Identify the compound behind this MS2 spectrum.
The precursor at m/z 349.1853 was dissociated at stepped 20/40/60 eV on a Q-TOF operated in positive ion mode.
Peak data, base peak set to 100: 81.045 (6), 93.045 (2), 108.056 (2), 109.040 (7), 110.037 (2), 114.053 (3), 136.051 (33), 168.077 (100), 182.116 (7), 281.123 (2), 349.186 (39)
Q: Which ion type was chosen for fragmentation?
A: [M+H]+
Q: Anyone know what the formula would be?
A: C15H23F3N4O2
Q: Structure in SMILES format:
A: COCCn1cc(NC(=O)N(CCC(F)(F)F)C2CCCC2)cn1
Q: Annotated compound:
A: 1-cyclopentyl-3-[1-(2-methoxyethyl)-1H-pyrazol-4-yl]-1-(3,3,3-trifluoropropyl)urea
